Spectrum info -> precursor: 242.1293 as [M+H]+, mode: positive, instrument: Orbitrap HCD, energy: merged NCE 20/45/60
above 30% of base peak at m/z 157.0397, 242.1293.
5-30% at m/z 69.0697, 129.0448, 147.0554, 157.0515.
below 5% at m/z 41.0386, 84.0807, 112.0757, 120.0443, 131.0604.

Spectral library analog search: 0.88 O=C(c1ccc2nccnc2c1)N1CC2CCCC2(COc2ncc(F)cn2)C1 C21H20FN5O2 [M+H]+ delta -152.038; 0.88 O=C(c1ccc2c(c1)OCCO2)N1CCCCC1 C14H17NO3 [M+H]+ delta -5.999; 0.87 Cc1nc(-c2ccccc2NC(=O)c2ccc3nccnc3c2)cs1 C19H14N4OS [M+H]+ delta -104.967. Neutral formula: C14H15N3O. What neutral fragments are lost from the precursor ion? C5H11N (piperidine) to 157.0397. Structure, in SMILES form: O=C(c1ccc2nccnc2c1)N1CCCCC1. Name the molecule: Ampalex.
